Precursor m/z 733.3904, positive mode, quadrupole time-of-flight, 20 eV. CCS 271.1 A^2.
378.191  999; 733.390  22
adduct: [2M+Na]+
formula: C19H25N5O2
fragments: 378.191 C19H25N5NaO2+
